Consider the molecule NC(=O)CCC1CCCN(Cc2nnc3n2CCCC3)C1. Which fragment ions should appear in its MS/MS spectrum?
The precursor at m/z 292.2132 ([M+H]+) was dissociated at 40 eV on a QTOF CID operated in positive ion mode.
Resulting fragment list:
169.134/100 C9H17N2O+,140.107/15 C8H14NO+,152.108/8 C9H14NO+,110.097/6 C7H12N+,126.092/5 C7H12NO+,123.081/2 C8H11O+,95.086/2 C7H11+,84.082/2 C5H10N+,124.113/2 C8H14N+
Collision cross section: 167.6
